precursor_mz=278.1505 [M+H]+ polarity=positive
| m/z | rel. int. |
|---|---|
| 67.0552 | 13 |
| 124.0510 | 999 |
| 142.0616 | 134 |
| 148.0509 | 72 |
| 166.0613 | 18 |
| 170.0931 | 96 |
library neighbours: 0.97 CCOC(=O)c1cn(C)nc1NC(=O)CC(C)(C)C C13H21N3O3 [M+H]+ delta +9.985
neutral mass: 277.1426
formula: C14H19N3O3
rdbe: 7
smiles: CCOC(=O)c1cn(C)nc1NC(=O)CC1C=CCC1
instrument: Bruker timsTOF Pro 2
collision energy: 40 eV
ccs: 165.0
